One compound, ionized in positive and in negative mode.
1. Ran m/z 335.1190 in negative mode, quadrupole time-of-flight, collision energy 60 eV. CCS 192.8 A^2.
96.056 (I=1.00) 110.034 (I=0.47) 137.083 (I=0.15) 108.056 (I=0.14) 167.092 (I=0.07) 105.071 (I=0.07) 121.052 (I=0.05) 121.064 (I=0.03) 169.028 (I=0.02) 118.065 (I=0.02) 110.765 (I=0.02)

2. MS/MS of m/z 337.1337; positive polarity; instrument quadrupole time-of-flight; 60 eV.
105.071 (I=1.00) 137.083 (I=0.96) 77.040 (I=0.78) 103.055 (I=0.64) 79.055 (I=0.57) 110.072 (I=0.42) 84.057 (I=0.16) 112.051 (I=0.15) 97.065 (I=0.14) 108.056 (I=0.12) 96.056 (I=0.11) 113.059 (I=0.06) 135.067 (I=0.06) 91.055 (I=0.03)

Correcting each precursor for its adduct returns 336.1263 from 335.1190 as [M-H]-; 336.1264 from 337.1337 as [M+H]+.
FORMULA: C15H20N4O3S
FRAGMENTS: from the [M-H]- precursor, 167.092 C7H11N4O-, 137.083 C6H9N4-, 110.034 C4H4N3O-, 108.056 C5H6N3-, 96.056 C4H6N3-
SMILES: CCc1ccccc1S(=O)(=O)N1CCOC(c2nc(C)n[nH]2)C1
